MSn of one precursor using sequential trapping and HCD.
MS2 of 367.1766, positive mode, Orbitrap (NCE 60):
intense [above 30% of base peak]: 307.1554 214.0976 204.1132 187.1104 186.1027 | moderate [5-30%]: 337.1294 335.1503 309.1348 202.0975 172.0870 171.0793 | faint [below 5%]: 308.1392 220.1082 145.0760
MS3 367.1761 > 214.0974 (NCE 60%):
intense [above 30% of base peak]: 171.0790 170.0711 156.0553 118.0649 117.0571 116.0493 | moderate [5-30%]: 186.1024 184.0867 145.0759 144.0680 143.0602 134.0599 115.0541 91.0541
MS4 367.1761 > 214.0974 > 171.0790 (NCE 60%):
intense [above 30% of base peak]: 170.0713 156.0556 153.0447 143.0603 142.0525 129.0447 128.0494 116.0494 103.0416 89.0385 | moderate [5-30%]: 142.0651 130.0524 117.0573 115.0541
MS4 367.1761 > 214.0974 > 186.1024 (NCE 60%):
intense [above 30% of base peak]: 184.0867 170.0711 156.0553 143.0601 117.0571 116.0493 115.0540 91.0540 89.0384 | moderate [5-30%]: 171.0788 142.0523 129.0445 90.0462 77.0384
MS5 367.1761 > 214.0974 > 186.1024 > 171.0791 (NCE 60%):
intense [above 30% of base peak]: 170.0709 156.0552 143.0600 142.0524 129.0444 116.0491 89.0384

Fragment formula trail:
C20H23N4O3+ -(C8H11NO2)-> C12H12N3O+ -(C2H3O)-> C10H9N3+
C20H23N4O3+ -(C8H11NO2)-> C12H12N3O+ -(CO)-> C11H12N3+ -(CH3)-> C10H9N3+
1. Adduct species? [M+H]+
2. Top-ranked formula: C20H22N4O3
3. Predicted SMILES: COc1ccc(OC)c(NC(=O)c2c3c(nc4c2c(C)nn4C)CCC3)c1
4. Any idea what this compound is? N-(2,5-dimethoxyphenyl)-1,3-dimethyl-1,5,6,7-tetrahydrocyclopenta[b]pyrazolo[4,3-e]pyridine-4-carboxamide
